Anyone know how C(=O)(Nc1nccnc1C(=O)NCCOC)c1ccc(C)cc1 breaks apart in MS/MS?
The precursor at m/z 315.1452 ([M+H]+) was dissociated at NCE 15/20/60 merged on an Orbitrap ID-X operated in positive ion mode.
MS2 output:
119.049 | 1.00
91.054 | 0.18
119.059 | 0.17
315.144 | 0.10
109.064 | 0.09
